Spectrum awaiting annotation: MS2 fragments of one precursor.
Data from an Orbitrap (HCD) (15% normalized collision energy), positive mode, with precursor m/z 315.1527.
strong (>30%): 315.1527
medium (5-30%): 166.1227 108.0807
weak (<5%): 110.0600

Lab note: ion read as [M+H]+, so M = 315.1527 - 1.0073 = 314.1454 Da.
Elemental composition C18H22N2OS (+0.4 ppm, RDBE 9), picked from 18 formulas within 5 ppm.
So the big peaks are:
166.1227 C10H16NO+, loss of C8H7NS
108.0807 C7H10N+, loss of C11H13NOS
Suggested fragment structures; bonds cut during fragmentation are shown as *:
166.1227 *Nc1ccc(OCCCC)cc1
108.0807 *Nc1ccc(C)cc1
Answer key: 1-(4-butoxyphenyl)-3-(4-methylphenyl)thiourea (C18H22N2OS); SMILES CCCCOc1ccc(NC(=S)Nc2ccc(C)cc2)cc1
